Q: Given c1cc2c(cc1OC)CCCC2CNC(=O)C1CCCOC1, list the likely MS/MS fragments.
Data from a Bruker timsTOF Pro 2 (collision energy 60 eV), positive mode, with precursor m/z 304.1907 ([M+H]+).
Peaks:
strong (>30%): 160.089 146.073 145.066 131.050 121.066 117.071 103.055 91.055
